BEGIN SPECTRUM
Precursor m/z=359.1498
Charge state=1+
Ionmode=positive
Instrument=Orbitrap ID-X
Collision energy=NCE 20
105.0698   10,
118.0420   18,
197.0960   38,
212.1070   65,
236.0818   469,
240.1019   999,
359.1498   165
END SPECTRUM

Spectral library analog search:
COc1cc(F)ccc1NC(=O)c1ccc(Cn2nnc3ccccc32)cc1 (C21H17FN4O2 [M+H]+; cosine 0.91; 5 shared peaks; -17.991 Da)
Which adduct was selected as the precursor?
[M+H]+
Empirical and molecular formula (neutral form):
C21H18N4O2
Peak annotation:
240.1019 C15H14NO2+, 236.0818 C14H10N3O+, 212.1070 C14H14NO+
Rings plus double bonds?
15
Write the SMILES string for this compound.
COc1ccccc1NC(=O)c1ccc(Cn2nnc3ccccc32)cc1
Compound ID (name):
4-(1H-1,2,3-benzotriazol-1-ylmethyl)-N-(2-methoxyphenyl)benzamide
